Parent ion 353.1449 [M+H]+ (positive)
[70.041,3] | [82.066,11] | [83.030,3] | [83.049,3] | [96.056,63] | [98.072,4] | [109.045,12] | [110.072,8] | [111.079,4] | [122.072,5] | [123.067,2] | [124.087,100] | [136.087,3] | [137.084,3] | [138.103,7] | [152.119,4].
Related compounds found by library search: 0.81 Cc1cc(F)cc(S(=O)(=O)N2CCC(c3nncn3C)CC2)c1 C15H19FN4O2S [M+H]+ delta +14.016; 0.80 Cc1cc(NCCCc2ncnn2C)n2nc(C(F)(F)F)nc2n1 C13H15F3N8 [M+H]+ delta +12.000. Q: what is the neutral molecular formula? C16H21FN4O2S. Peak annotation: 124.087 C6H10N3+, 109.045 C7H6F+, 96.056 C4H6N3+. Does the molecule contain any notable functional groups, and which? sulfonamide, benzene ring, piperidine, aryl fluoride. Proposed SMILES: CCn1cnnc1C1CCN(S(=O)(=O)c2ccc(C)c(F)c2)CC1. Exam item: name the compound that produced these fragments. 4-(4-ethyl-4H-1,2,4-triazol-3-yl)-1-(3-fluoro-4-methylbenzenesulfonyl)piperidine. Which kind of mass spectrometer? Bruker timsTOF Pro 2. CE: 60 eV. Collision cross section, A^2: 180.1.
